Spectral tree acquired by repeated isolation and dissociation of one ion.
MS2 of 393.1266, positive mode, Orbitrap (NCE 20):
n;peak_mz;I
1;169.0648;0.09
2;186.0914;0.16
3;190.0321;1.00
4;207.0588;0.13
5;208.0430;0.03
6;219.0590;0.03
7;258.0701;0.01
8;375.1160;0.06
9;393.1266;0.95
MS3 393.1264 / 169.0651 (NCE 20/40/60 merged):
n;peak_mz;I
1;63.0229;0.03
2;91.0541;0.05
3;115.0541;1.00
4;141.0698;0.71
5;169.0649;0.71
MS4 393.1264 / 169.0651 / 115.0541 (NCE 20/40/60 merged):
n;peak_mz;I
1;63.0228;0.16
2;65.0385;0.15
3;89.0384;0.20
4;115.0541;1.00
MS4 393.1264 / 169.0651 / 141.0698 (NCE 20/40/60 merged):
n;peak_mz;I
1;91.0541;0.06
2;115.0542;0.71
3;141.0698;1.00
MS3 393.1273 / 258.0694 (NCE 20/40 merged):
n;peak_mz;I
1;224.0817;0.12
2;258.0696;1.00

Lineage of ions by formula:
C22H21N2O3S+, minus C10H12N2O2S gives C12H9O+, minus C3H2O gives C9H7+
C22H21N2O3S+, minus C10H12N2O2S gives C12H9O+, minus CO gives C11H9+
Adduct	[M+H]+
Formula	C22H20N2O3S
Smiles	CCc1nc2ccc(C(=O)N3CCC4(CC3)OC(=O)c3ccccc34)cc2s1
